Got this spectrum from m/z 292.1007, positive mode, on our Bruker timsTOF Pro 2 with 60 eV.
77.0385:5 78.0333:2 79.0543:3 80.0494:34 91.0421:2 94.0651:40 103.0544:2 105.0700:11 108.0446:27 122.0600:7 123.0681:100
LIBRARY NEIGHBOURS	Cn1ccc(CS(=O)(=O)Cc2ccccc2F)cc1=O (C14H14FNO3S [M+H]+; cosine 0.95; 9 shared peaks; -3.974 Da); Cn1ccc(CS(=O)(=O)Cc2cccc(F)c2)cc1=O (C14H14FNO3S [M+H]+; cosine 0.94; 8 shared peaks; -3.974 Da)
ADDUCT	[M+H]+
FORMULA	C15H17NO3S
FRAGMENTS	123.0681 C7H9NO+, 122.0600 C7H8NO+, 108.0446 C6H6NO+, 105.0700 C8H9+, 94.0651 C6H8N+, 80.0494 C5H6N+, 79.0543 C6H7+, 77.0385 C6H5+
DIAGNOSTIC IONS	77.0385 = phenyl
SMILES	c1c(CS(=O)(=O)Cc2cccc(C)c2)ccn(C)c1=O
